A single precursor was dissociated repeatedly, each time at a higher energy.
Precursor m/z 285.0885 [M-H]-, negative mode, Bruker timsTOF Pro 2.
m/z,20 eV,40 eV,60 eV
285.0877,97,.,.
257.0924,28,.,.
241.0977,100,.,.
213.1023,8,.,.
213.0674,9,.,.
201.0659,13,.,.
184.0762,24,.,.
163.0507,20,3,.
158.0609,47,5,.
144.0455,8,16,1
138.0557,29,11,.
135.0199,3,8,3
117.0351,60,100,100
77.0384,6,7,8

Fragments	257.0924 C14H13N2O3-, 241.0977 C14H13N2O2-, 201.0659 C11H9N2O2-, 163.0507 C8H7N2O2-, 144.0455 C9H6NO-
Formula	C15H14N2O4
Smiles	O=C(O)CN(C(=O)c1coc(-c2ccccc2)n1)C1CC1
